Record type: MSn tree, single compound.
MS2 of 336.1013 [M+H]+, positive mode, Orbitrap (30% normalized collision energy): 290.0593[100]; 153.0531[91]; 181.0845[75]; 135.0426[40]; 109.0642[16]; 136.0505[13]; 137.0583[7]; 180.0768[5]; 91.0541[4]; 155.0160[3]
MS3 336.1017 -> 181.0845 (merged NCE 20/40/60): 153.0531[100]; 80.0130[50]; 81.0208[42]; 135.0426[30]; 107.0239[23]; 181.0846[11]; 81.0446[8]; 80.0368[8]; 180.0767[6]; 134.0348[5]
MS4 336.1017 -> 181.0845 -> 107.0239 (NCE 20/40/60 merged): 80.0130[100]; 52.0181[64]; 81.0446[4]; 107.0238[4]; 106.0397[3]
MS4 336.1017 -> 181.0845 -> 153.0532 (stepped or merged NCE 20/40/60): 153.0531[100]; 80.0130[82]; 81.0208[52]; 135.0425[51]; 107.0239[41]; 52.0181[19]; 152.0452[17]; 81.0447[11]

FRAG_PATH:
C15H18N3O4S+ -(C7H7O2S)-> C8H11N3O2+ -(C3H8NO)-> C5H3N2O+
C15H18N3O4S+ -(C7H7O2S)-> C8H11N3O2+ -(C2H4)-> C6H7N3O2+
{"formula": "C15H17N3O4S", "smiles": "c1(C(=O)OCC)cnn2c1N(S(=O)(=O)c1cccc(C)c1)CC2"}
